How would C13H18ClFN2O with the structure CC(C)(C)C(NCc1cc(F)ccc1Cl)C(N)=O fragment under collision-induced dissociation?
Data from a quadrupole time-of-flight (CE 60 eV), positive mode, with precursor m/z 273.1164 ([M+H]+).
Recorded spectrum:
S [over 30%]: m/z 143.006 [C7H5ClF+] / 107.030 [C7H4F+]
M [5 to 30%]: m/z 116.991 / 108.037 [C7H5F+] / 83.029
W [up to 5%]: m/z 123.000 [C7H4Cl+]
CCS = 158.4
